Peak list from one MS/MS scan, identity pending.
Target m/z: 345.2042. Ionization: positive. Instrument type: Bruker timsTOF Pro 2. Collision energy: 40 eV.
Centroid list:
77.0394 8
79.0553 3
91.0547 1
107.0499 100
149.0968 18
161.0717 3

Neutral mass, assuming [M+H]+: 345.2042 - 1.0073 = 344.1969 Da.
Elemental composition C17H24N6O2 (+2.5 ppm, RDBE 9), picked from 38 formulas within 10 ppm.
Going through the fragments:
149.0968 C10H13O+, loss of C7H12N6O
107.0499 C7H7O+, loss of C10H18N6O
79.0553 C6H7+, loss of C11H18N6O2
77.0394 C6H5+, loss of C11H20N6O2; phenyl
Verdict: CC(C)Oc1cccc(CN2CCN(C(=O)Cn3cnnn3)CC2)c1 (formula C17H24N6O2).
Be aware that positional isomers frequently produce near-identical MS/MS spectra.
